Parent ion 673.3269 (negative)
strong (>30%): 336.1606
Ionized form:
[2M-H]-
Neutral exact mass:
337.1678
What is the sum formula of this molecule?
C21H23NO3
Which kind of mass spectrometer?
Bruker timsTOF Pro 2
Energy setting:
20 eV
Collision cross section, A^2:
263.2
